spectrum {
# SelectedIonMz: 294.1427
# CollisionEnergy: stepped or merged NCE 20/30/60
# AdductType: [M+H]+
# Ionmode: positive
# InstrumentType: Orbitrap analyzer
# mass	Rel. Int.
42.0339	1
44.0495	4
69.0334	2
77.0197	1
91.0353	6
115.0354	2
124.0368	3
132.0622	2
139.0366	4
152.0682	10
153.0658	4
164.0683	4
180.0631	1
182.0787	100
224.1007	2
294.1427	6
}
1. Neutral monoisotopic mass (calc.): 293.1351
2. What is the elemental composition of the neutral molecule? C12H18F3N3O2
3. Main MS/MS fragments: 182.0787 C7H11F3NO+; 164.0683 C7H9F3N+; 152.0682 C6H9F3N+; 139.0366 C5H6F3O+; 91.0353 C4H5F2+
4. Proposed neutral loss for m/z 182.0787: C5H8N2O
5. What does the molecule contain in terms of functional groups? alcohol, tertiary amine, piperidine, trifluoromethyl
6. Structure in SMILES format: FC(F)(F)C1(O)CCCN(Cc2noc(CCC)n2)C1
